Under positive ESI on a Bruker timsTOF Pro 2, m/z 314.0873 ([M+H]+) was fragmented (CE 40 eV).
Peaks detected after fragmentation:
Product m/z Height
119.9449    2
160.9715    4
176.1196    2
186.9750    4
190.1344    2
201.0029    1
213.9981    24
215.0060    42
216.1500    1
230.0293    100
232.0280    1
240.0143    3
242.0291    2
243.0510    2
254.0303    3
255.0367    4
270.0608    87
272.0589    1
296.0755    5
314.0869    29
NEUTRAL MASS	313.0790
PRECURSOR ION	C13H21BrN3O+
FRAGMENTS	296.0755 C13H19BrN3+, 270.0608 C11H17BrN3+, 240.0143 C9H11BrN3+, 230.0293 C8H13BrN3+, 213.9981 C7H9BrN3+
NEUTRAL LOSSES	H2O (water) to 296.0755
FORMULA	C13H20BrN3O
RDBE	5
GROUPS	alcohol; aniline nitrogen; pyrimidine; aryl bromide
NAME	(1s,3s)-3-({[5-bromo-6-methyl-2-(propan-2-yl)pyrimidin-4-yl]amino}methyl)cyclobutan-1-ol
SMILES	Cc1nc(C(C)C)nc(NCC2CC(O)C2)c1Br
